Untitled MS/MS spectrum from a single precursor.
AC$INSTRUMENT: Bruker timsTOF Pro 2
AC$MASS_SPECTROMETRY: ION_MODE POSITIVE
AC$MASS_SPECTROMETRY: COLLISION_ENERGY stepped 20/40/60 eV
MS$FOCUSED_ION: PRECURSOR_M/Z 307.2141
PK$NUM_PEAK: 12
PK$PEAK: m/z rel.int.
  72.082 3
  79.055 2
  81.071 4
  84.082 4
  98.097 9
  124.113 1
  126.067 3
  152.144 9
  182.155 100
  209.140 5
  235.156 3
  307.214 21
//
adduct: [M+H]+
formula: C16H26N4O2
smiles: CC1(C)CN(Cc2nnc3n2CCOC3)CC2(CCCC2)O1
